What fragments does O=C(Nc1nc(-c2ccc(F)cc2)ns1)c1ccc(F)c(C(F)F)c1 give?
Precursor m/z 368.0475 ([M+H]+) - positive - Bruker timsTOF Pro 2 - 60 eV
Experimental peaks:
  145.0265: 100
  173.0231: 50
  125.0205: 6
  95.0300: 3
